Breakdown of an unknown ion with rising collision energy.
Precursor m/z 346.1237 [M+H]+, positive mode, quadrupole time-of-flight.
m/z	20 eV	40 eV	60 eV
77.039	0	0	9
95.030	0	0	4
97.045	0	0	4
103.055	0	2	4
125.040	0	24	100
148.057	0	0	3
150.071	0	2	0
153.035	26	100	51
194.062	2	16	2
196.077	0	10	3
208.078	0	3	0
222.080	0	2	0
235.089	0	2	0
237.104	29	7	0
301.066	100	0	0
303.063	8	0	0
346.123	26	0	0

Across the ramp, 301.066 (C12H14FN2O4S+) is the base peak at the low end and 125.040 (C7H6FO+) at the high end.
Interpreted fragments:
301.066 C12H14FN2O4S+; 237.104 C12H14FN2O2+; 196.077 C10H11FNO2+; 194.062 C10H9FNO2+; 153.035 C8H6FO2+; 125.040 C7H6FO+
Formula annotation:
C14H20FN3O4S
Tentative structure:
CN(C)S(=O)(=O)N1CCN(Cc2ccc(C(=O)O)cc2F)CC1
